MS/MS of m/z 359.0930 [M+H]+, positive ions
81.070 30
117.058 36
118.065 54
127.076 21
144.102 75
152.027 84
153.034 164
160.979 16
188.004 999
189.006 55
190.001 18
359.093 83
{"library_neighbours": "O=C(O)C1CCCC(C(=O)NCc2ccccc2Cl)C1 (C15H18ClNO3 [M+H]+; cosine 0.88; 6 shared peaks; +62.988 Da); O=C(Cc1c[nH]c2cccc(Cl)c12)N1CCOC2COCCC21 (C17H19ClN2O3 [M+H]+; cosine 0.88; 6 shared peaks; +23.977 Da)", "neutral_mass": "358.0851", "candidate_formulas": "C19H15FO6 (+1.3 ppm), C16H20Cl2N2O3 (+1.7 ppm), C9H18F4N2O6S (+9.9 ppm); 128 CHNOPSFCl formulas within 10 ppm", "formula": "C16H20Cl2N2O3", "fragments": "188.004 C8H8Cl2N+, 152.027 C8H7ClN+, 144.102 C7H14NO2+, 118.065 C8H8N+, 117.058 C8H7N+", "smiles": "CC(Nc1ccc(Cl)cc1Cl)C(=O)NC1CCC(C(=O)O)CC1", "instrument": "Bruker timsTOF Pro 2", "collision_energy": "stepped 20/40/60 eV", "ccs": "189.4"}
